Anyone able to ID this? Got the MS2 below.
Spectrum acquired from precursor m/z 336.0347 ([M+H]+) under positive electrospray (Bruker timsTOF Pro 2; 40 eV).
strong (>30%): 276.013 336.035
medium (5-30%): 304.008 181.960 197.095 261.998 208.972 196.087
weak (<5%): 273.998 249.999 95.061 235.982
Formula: C14H14BrN3O2
Smiles: COC(=O)C1CCc2nnc(-c3cccc(Br)c3)n2C1
Name: methyl 3-(3-bromophenyl)-5H,6H,7H,8H-[1,2,4]triazolo[4,3-a]pyridine-6-carboxylate
